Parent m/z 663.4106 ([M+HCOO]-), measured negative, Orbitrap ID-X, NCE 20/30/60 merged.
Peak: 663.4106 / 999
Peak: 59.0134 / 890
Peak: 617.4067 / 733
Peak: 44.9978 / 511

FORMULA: C36H58O8
RDBE: 8
NP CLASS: Terpenoids / Triterpenoids / Oleanane triterpenoids
SMILES: CC1OC(OC2CCC3(C)C(CCC4(C)C3C=CC35OCC6(CCC(C)(C)CC63)C(O)CC45C)C2(C)CO)C(O)C(O)C1O
MAIN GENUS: Bupleurum
